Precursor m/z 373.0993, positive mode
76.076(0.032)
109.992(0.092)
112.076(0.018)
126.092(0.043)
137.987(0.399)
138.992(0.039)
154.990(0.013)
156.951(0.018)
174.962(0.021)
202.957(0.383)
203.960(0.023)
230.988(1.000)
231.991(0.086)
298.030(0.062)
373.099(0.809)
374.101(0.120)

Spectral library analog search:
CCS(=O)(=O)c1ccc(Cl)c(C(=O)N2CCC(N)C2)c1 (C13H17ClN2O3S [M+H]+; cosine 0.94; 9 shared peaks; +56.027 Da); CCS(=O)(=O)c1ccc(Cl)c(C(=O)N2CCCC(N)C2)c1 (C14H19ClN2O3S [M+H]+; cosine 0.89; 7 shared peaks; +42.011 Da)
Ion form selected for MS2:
[M+H]+
Neutral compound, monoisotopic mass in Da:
372.0911
Molecular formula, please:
C16H21ClN2O4S
Annotate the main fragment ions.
298.030 C13H13ClNO3S+, 230.988 C9H8ClO3S+, 202.957 C7H4ClO3S+, 126.092 C7H12NO+, 76.076 C3H10NO+
Report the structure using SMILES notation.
CCS(=O)(=O)c1ccc(Cl)c(C(=O)N2CC3OCCN(C)C3C2)c1
Instrument:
Bruker timsTOF Pro 2
Collision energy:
stepped 20/40/60 eV
CCS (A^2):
189.1
